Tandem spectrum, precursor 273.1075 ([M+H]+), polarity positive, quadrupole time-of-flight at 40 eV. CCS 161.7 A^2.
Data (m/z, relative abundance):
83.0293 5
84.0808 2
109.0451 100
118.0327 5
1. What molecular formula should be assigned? C12H17FN2O2S
2. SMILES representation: NC1CCCN(S(=O)(=O)Cc2ccc(F)cc2)C1
3. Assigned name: 1-[(4-fluorophenyl)methanesulfonyl]piperidin-3-amine
